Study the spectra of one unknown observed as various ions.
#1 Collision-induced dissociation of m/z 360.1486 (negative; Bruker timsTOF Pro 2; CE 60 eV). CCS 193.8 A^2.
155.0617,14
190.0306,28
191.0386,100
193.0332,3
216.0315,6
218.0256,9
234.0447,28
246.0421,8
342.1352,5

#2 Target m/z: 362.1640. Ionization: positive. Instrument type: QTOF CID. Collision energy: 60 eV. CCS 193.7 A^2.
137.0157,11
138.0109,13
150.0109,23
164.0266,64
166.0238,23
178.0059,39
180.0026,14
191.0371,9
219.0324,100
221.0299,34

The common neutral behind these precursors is 361.1559 from 360.1486 as [M-H]-; 361.1567 from 362.1640 as [M+H]+.
Formula: C19H24ClN3O2
Fragments: from the [M-H]- precursor, 246.0421 C12H9ClN3O-; 234.0447 C11H9ClN3O-; 216.0315 C11H7ClN3-; 191.0386 C10H8ClN2-; 155.0617 C10H7N2-
Name: 1-[2-(3-chlorophenyl)-5-methyl-1H-imidazole-4-carbonyl]-4-propylpiperidin-4-ol
Smiles: CCCC1(O)CCN(C(=O)c2nc(-c3cccc(Cl)c3)[nH]c2C)CC1
